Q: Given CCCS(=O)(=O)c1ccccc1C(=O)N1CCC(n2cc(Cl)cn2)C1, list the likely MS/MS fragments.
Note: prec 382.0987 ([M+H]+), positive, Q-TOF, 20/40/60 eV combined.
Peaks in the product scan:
**High [> 30 %]** 168.9960 [C7H5O3S+],211.0429 [C10H11O3S+]
**Mid [5–30 %]** 104.0264,382.0991 [C17H21ClN3O3S+]
**Low [≤ 5 %]** 97.0112 [C5H5S+],113.0060 [C5H5OS+],121.0290,141.0013 [C6H5O2S+]
Collision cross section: 183.8
